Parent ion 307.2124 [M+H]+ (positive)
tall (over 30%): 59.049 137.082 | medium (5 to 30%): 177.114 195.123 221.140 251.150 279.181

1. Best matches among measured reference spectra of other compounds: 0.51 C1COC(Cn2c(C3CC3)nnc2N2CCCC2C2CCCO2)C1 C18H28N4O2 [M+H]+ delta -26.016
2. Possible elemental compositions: C11H27ClN8 (+1.3 ppm), C16H26N4O2 (-1.5 ppm), C9H23FN10O (+3.6 ppm), C9H26N10S (-3.7 ppm); 6 CHNOPSFCl formulas within 5 ppm
3. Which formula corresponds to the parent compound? C16H26N4O2
4. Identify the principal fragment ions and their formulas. 279.181 C14H23N4O2+, 137.082 C6H9N4+, 59.049 C3H7O+
5. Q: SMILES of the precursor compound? COCCn1c(C2CCC2)nnc1N1CCOC2(CCC2)C1
6. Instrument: Orbitrap ID-X
7. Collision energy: 60% (normalized)
